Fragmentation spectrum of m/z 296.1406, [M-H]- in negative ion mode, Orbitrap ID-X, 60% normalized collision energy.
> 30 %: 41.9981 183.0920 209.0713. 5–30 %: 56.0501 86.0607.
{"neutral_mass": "297.1477", "fragments": "209.0713 C13H9N2O-; 183.0920 C12H11N2-; 86.0607 C4H8NO-; 56.0501 C3H6N-; 41.9981 CNO-", "neutral_losses": "C4H9NO (morpholine) to 209.0713", "diagnostic_ions": "41.9981 = cyanate", "formula": "C17H19N3O2", "groups": "urea; benzene ring; pyridine; morpholine", "smiles": "Cc1ccc(-c2cccnc2)cc1NC(=O)N1CCOCC1"}
